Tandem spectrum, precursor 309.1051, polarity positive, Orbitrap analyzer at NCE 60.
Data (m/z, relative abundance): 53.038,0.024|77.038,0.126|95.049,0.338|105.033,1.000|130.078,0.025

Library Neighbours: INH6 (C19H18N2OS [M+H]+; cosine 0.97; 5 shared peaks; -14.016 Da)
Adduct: [M+H]+
Formula: C18H16N2OS
Smiles: Cc1ccc(-c2csc(NC(=O)c3ccccc3)n2)c(C)c1
Name: INH1
